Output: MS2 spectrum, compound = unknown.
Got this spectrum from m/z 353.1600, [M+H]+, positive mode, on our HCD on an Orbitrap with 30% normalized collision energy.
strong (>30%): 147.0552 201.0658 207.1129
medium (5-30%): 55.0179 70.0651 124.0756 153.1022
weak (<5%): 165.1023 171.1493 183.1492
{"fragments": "207.1129 C11H15N2O2+, 201.0658 C11H9N2O2+, 147.0552 C8H7N2O+, 124.0756 C7H10NO+, 70.0651 C4H8N+", "formula": "C19H20N4O3", "smiles": "Cc1cc(C2CCCN2C(=O)CCn2cnc3ccccc3c2=O)no1"}
